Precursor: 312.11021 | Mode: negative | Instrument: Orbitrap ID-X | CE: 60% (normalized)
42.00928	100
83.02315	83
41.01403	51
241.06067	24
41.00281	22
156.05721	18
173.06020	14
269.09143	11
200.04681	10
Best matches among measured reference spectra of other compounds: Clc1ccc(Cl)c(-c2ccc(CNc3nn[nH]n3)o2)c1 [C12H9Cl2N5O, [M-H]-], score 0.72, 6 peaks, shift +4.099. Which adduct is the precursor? [M-H]-. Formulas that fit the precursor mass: C15H15N5O3 (0.0 ppm), C12H19ClF3N3O (+2.0 ppm), C11H19F3N3O2P (+2.5 ppm), C12H21F2NO4S (+5.0 ppm); 19 CHNOPSFCl formulas within 5 ppm. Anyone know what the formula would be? C15H15N5O3. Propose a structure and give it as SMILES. CCOC(=O)c1ccc(-c2ccc(CNc3nn[nH]n3)o2)cc1.
